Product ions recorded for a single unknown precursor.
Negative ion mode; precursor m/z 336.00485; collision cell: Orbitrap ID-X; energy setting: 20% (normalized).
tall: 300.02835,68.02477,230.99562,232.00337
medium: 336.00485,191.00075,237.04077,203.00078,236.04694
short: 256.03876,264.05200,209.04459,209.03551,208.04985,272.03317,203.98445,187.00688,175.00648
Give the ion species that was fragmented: [M-H]-. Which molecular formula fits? C13H9Cl2N5O2. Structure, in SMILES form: Cc1onc(-c2c(Cl)cccc2Cl)c1C(=O)Nn1cnnc1.
